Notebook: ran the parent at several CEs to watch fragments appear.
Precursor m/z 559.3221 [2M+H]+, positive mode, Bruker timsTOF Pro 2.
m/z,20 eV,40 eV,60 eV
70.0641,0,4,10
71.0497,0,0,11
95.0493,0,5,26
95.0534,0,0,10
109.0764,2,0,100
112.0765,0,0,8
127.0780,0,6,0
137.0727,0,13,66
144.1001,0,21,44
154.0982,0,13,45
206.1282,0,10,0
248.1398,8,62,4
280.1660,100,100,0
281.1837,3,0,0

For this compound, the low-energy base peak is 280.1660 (C14H22N3O3+) and the high-energy base peak is 109.0764 (C6H9N2+).
1. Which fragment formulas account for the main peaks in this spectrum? 280.1660 C14H22N3O3+, 248.1398 C13H18N3O2+, 206.1282 C11H16N3O+, 154.0982 C7H12N3O+, 144.1001 C7H14NO2+, 137.0727 C7H9N2O+, 109.0764 C6H9N2+, 95.0493 C6H7O+
2. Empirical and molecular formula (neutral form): C14H21N3O3
3. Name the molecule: methyl 2-{1-[2-(3,5-dimethyl-1H-pyrazol-4-yl)acetamido]cyclobutyl}acetate
4. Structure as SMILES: COC(=O)CC1(NC(=O)Cc2c(C)n[nH]c2C)CCC1
